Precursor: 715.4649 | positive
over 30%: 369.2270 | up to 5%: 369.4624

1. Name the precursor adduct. [2M+Na]+
2. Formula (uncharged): C19H30N4O2
3. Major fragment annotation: 369.2270 C19H30N4NaO2+
4. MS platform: Bruker timsTOF Pro 2
5. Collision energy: 40 eV
6. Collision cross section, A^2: 271.1
